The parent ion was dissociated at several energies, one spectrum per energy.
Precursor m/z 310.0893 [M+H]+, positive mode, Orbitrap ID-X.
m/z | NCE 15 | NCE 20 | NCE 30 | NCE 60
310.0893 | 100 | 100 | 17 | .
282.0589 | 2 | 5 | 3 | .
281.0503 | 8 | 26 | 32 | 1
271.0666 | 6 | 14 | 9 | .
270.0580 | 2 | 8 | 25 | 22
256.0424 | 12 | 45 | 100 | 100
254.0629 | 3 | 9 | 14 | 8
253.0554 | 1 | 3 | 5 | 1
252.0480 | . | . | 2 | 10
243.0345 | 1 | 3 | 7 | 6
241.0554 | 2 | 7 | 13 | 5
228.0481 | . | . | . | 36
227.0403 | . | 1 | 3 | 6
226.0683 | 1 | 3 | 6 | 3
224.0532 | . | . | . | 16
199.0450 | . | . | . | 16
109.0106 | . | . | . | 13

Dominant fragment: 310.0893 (C18H16NO2S+) at low energy, 256.0424 (C14H10NO2S+) at high energy.
FORMULA	C18H15NO2S
SMILES	C(#C)COc1ccc(-c2nc3ccccc3s2)cc1OCC
NAME	2-[3-ethoxy-4-(2-propynyloxy)phenyl]-1,3-benzothiazole
